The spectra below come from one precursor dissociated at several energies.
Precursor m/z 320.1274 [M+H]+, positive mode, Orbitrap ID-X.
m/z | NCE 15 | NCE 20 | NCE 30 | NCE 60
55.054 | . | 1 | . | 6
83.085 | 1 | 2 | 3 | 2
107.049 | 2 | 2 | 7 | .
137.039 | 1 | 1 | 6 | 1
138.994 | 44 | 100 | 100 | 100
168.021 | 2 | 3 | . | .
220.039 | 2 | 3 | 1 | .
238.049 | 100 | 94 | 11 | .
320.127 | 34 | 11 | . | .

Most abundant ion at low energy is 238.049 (C9H9ClN5O+); at high energy it is 138.994 (C7H4ClO+).
1. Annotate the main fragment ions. 238.049 C9H9ClN5O+, 138.994 C7H4ClO+
2. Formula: C15H18ClN5O
3. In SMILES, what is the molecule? O=C(NCc1nnnn1C1CCCCC1)c1ccccc1Cl
